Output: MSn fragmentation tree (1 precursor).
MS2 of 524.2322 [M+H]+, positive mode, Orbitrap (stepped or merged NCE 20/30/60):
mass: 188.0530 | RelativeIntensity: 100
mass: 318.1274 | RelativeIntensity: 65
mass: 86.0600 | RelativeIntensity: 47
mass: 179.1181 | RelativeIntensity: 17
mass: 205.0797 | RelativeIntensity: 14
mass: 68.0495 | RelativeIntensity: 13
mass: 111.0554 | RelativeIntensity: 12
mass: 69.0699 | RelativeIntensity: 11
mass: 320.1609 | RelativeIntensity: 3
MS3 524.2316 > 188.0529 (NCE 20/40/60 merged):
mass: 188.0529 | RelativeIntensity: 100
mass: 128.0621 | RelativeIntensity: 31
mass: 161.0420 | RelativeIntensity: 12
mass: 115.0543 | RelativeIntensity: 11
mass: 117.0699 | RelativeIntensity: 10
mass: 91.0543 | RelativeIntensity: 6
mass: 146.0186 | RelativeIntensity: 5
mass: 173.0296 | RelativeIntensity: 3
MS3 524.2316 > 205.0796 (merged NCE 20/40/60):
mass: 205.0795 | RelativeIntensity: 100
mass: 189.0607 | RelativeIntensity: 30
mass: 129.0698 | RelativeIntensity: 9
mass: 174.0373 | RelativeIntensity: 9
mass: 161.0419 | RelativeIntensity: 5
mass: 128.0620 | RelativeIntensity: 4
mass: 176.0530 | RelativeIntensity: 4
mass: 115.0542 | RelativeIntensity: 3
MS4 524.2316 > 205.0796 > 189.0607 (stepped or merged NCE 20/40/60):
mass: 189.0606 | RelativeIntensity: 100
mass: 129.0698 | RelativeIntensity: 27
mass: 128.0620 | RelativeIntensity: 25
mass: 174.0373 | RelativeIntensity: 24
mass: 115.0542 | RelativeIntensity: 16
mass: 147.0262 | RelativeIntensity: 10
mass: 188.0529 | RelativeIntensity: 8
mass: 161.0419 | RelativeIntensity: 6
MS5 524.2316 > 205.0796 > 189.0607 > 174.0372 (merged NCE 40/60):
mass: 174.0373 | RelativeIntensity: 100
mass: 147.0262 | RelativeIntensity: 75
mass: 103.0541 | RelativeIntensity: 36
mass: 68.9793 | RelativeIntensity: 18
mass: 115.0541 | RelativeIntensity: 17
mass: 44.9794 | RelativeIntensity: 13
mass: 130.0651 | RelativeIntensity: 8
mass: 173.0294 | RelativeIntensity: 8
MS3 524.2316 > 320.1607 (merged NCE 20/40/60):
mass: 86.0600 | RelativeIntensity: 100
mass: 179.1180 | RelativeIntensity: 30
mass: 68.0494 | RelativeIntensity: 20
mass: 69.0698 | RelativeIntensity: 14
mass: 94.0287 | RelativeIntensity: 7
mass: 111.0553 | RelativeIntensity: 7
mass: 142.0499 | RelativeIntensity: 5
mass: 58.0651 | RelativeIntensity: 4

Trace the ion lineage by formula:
C27H34N5O4S+ -(C16H24N4O4)-> C11H10NS+
C27H34N5O4S+ -(C16H21N3O4)-> C11H13N2S+ -(H2N)-> C11H11NS+ -(CH3)-> C10H8NS+
C27H34N5O4S+ -(C11H12N2S)-> C16H22N3O4+
1. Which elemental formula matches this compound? C27H33N5O4S
2. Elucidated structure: Cc1ncsc1-c1ccc(CNC(=O)C2CC(O)CN2C(=O)C(NC(=O)C2(C#N)CC2)C(C)(C)C)cc1
